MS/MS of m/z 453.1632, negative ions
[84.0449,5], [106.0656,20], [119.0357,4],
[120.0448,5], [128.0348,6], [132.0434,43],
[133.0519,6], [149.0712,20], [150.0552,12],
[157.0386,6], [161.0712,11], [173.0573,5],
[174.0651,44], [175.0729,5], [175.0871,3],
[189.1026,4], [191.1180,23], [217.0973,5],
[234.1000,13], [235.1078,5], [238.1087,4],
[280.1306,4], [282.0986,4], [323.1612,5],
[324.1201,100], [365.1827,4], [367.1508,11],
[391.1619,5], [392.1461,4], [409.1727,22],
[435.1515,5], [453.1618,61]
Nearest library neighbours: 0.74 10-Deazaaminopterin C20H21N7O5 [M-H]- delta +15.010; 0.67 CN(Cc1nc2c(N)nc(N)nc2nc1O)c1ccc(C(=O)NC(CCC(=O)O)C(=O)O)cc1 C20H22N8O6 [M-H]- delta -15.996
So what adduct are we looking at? [M-H]-
Formula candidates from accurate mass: C19H32ClFN2O5S (+0.1 ppm), C20H22N8O5 (-1.8 ppm), C13H27F4N6O5P (-2.6 ppm), C12H29ClF2N8O4S (+3.5 ppm); 128 CHNOPSFCl formulas within 5 ppm
Best-fit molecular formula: C20H22N8O5
Chemotaxonomic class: Carboxylic acids and derivatives / Amino acids, peptides, and analogues
Any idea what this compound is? methotrexate
Assigned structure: c12nc(CN(C)c3ccc(C(=O)NC(CCC(=O)O)C(=O)O)cc3)cnc1nc(N)nc2N
Instrument: Orbitrap ID-X
CE: stepped or merged NCE 20/30/60
